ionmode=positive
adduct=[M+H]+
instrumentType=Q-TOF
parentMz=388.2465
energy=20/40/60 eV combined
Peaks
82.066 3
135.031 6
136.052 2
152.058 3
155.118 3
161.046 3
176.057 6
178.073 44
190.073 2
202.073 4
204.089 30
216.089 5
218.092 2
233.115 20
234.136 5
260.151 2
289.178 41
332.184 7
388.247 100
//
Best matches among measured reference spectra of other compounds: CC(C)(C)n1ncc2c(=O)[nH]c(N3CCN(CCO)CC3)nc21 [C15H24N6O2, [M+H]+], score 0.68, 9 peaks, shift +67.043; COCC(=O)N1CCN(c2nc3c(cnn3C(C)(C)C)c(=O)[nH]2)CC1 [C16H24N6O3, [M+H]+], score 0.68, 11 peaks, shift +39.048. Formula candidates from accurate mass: C24H34FNS (-1.0 ppm), C19H29N7O2 (+2.5 ppm), C13H31F2N7O4 (-3.4 ppm), C16H35F2N3O3S (+6.5 ppm), C13H34FN7O3S (-9.2 ppm); 39 CHNOPSFCl formulas within 10 ppm. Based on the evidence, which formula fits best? C19H29N7O2. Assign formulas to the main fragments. 332.184 C15H22N7O2+, 289.178 C14H21N6O+, 234.136 C11H16N5O+, 233.115 C10H13N6O+, 204.089 C9H10N5O+, 178.073 C7H8N5O+, 176.057 C7H6N5O+, 135.031 C5H3N4O+. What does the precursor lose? C4H8 (butene) to 332.184. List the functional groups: amide; tertiary amine; piperazine; pyrrolidine; pyrazole; pyrimidine. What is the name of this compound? 1-tert-butyl-6-{4-[2-oxo-2-(pyrrolidin-1-yl)ethyl]piperazin-1-yl}-1H,4H,5H-pyrazolo[3,4-d]pyrimidin-4-one. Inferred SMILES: CC(C)(C)n1ncc2c(=O)[nH]c(N3CCN(CC(=O)N4CCCC4)CC3)nc21.
